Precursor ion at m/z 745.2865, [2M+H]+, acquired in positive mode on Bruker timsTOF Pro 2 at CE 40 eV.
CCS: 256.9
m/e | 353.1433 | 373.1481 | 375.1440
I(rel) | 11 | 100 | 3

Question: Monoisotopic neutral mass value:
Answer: 372.1398
Question: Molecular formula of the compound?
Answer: C19H18F2N4O2
